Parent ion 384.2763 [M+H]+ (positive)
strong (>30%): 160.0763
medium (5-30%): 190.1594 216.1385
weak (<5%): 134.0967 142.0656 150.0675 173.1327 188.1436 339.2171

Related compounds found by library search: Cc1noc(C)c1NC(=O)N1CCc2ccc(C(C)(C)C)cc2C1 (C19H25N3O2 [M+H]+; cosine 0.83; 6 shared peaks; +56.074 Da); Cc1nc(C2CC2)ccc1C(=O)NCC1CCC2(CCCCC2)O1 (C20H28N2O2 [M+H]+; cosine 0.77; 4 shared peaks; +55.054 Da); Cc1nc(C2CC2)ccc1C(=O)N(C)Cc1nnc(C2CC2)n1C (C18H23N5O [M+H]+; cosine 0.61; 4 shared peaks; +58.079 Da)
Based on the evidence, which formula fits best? C22H33N5O
For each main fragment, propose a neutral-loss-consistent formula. 216.1385 C14H18NO+; 190.1594 C13H20N+; 160.0763 C10H10NO+
RDBE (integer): 9
Functional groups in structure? tertiary amine, urea, benzene ring, pyrazole
Any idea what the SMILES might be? CN(C)C(CNC(=O)N1CCc2ccc(C(C)(C)C)cc2C1)c1cnn(C)c1
Instrument: Bruker timsTOF Pro 2
Energy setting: 40 eV
CCS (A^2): 209.3
